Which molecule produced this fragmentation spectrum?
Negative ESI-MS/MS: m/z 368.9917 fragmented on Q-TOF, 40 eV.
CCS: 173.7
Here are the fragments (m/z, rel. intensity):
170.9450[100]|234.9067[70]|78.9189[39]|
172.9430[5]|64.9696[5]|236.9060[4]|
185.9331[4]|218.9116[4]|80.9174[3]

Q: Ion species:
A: [M-H]-
Q: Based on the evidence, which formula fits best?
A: C14H15BrN2O3S
Q: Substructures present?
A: sulfonamide, benzene ring, pyridine, aryl bromide
Q: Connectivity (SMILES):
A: CCOc1ccc(Br)cc1S(=O)(=O)NCc1ccncc1
Q: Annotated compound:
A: 5-bromo-2-ethoxy-N-[(pyridin-4-yl)methyl]benzene-1-sulfonamide
